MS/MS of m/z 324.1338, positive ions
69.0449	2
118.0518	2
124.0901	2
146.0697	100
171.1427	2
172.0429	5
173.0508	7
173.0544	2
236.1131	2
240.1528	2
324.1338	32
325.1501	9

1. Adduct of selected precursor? [M+Na]+
2. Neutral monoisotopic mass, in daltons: 301.1451
3. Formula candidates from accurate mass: C13H26ClF2NS (+1.1 ppm), C10H21F2N3O5 (-1.2 ppm), C14H16FN7 (-1.8 ppm), C13H21ClFN5 (-7.9 ppm); 30 CHNOPSFCl formulas within 10 ppm
4. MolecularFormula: C14H16FN7
5. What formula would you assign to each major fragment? 146.0697 C6H9N3Na+
6. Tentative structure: Cc1ccc(F)c(-n2nnnc2CNCCn2cccn2)c1
7. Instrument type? Bruker timsTOF Pro 2
8. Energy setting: 20 eV
9. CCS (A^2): 177.4
